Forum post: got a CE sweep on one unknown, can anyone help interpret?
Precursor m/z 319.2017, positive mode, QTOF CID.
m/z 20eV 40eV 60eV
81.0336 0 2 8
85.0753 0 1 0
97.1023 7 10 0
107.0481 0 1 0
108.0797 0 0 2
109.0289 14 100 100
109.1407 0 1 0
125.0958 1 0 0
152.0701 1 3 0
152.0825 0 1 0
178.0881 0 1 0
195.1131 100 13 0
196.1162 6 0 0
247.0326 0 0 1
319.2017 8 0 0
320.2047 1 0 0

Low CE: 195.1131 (C10H15N2O2+) most intense. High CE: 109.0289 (C6H5O2+) most intense.
1. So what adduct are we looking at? [M+H]+
2. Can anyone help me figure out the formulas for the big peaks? 195.1131 C10H15N2O2+, 109.0289 C6H5O2+
3. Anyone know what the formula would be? C18H26N2O3
4. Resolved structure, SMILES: Cc1cc(C(=O)N2CCN(C(=O)CC3CCCCC3)CC2)co1
5. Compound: 2-cyclohexyl-1-[4-(5-methylfuran-3-carbonyl)piperazin-1-yl]ethan-1-one
